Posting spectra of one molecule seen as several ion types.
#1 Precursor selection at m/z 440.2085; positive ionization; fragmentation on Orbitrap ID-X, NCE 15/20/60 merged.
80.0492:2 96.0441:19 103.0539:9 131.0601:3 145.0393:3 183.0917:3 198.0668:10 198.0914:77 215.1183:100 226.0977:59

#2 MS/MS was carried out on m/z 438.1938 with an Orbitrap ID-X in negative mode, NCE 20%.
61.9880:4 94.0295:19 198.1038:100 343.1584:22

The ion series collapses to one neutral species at 439.2012 from 440.2085 as [M+H]+, 439.2011 from 438.1938 as [M-H]-.
Predicted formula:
C26H25N5O2
Which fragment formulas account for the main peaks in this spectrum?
from the [M-H]- precursor, 198.1038 C12H12N3-; 94.0295 C5H4NO-
Give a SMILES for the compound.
c1(=O)ccccn1CC(NC(=O)Nc1cc(C2CC2)nn1-c1ccccc1)c1ccccc1
